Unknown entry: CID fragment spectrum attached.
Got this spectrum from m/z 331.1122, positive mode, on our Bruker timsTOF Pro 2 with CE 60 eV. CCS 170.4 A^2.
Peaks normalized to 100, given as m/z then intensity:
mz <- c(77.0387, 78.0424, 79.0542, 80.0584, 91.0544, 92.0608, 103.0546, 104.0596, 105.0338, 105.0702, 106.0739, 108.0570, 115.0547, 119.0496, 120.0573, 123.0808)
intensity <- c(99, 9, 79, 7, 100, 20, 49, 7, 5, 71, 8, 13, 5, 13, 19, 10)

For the [M+H]+ case the neutral comes to 331.1122 - 1.0073 = 330.1049 Da.
Of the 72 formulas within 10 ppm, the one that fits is C17H18N2O3S (+3.4 ppm, RDBE 10).
Interpretation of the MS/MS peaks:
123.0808 C8H11O+, loss of C9H8N2O2S
120.0573 C8H8O+, loss of C9H11N2O2S
119.0496 C8H7O+, loss of C9H12N2O2S
115.0547 C9H7+, loss of C8H12N2O3S
105.0702 C8H9+, loss of C9H10N2O3S
103.0546 C8H7+, loss of C9H12N2O3S
91.0544 C7H7+, loss of C10H12N2O3S
77.0387 C6H5+, loss of C11H14N2O3S; phenyl
Substructure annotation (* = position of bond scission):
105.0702 *c1cc(C)c(C)cc1*
103.0546 *c1cc(C)c(C)cc1*
Compound: COc1cc(C)c(C)cc1S(=O)(=O)n1c(C)nc2ccccc21; Formula: C17H18N2O3S
